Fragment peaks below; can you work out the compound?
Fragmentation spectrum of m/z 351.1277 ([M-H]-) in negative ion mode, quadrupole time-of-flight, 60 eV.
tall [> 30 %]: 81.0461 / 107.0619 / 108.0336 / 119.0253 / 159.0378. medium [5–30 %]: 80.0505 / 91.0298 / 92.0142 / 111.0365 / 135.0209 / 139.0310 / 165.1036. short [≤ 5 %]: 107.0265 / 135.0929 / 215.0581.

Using [M-H]-, the arithmetic 351.1277 + 1.0073 gives 352.1350 Da for M.
Mass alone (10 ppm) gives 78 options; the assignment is C16H18F2N4O3, error +0.8 ppm, RDBE 9.
Fragment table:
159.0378 C6H5F2N2O-, loss of C10H12N2O2
119.0253 C6H3N2O-, loss of C10H14F2N2O2
107.0619 C6H7N2-, loss of C10H10F2N2O3
81.0461 C4H5N2-, loss of C12H12F2N2O3
80.0505 C5H6N-, loss of C11H11F2N3O3
Identified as N-[6-(difluoromethoxy)pyridin-3-yl]-5-methyl-1-(oxan-4-yl)-1H-pyrazole-4-carboxamide (C16H18F2N4O3); SMILES: Cc1c(C(=O)Nc2ccc(OC(F)F)nc2)cnn1C1CCOCC1
Other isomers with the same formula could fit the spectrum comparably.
